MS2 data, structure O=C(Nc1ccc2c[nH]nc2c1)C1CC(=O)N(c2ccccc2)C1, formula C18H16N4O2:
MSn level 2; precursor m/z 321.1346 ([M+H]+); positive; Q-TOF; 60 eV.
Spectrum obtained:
strong (>30%): 77.039 106.066 134.072
medium (5-30%): 79.055 104.050 117.045 135.056 146.072 188.083
weak (<5%): 80.050 90.034 105.045 117.058 132.057 133.064 170.071
CCS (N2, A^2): 185.1
